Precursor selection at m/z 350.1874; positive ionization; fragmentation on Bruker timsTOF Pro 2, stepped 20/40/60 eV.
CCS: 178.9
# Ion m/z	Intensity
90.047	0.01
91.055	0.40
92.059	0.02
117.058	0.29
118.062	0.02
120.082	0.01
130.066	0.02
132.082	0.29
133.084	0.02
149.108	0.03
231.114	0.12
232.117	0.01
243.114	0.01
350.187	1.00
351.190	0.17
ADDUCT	[M+H]+
DIAGNOSTIC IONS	91.055 = benzyl/tropylium
FORMULA	C21H23N3O2
GROUPS	amide; lactam; benzene ring; pyridine
SMILES	O=C(NCC1(c2ccccn2)CC1)C1CC(=O)N(Cc2ccccc2)C1
